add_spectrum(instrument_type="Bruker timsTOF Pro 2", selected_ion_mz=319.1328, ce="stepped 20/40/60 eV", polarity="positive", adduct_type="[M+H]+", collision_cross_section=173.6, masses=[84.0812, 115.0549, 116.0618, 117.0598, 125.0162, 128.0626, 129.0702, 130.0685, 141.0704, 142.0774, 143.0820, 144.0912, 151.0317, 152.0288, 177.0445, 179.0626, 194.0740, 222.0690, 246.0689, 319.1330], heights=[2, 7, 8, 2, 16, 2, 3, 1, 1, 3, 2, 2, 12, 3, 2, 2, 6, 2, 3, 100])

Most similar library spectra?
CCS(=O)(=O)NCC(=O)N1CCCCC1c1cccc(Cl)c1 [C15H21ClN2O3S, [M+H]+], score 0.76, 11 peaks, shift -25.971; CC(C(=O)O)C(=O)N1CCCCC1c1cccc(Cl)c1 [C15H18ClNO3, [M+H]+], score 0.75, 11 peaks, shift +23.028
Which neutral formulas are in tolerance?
C16H19ClN4O (+2.5 ppm), C10H20F2N2O7 (+5.2 ppm), C11H19ClF4N4 (+6.6 ppm); 55 CHNOPSFCl formulas within 10 ppm
Top-ranked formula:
C16H19ClN4O
Give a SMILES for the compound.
CCn1nncc1C(=O)N1CCCCC1c1cccc(Cl)c1
Title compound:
2-(3-chlorophenyl)-1-(1-ethyl-1H-1,2,3-triazole-5-carbonyl)piperidine
